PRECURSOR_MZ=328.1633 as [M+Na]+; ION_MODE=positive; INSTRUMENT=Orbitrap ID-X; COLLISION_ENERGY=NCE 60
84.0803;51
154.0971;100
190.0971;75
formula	C16H23N3O3
rdbe	7
smiles	CC1CCN(C(=O)N2CCN(C(=O)c3ccco3)CC2)CC1
